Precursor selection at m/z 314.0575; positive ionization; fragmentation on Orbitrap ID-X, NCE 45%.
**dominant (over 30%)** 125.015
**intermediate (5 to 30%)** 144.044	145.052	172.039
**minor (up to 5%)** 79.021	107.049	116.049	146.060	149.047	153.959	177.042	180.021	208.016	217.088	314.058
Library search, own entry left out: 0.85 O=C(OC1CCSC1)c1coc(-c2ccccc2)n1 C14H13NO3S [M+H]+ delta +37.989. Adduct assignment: [M+H]+. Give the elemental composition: C17H12ClNO3. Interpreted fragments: 172.039 C10H6NO2+; 145.052 C9H7NO+; 144.044 C9H6NO+; 125.015 C7H6Cl+. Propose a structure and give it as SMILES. O=C(OCc1ccc(Cl)cc1)c1cc(=O)[nH]c2ccccc12.
